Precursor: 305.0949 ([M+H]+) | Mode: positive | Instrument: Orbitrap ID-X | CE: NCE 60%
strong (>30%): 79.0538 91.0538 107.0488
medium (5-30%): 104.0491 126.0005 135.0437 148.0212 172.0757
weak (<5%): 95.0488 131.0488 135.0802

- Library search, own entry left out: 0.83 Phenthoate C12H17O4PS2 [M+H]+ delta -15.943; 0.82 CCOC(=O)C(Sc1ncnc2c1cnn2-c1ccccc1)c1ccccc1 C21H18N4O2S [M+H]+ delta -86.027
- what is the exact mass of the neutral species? 304.0882
- Empirical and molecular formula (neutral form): C15H16N2O3S
- Canonical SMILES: CCOC(=O)C(Sc1nc(=O)cc(C)[nH]1)c1ccccc1
- Which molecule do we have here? ETHYL 2-[(4-HYDROXY-6-METHYLPYRIMIDIN-2-YL)SULFANYL]-2-PHENYLACETATE
